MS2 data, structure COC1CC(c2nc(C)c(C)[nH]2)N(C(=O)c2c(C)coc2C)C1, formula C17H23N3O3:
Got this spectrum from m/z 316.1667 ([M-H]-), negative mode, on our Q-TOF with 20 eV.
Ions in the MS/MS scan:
strong (>30%): 284.1408
medium (5-30%): 120.0457 133.0775 138.0559
weak (<5%): 316.1661
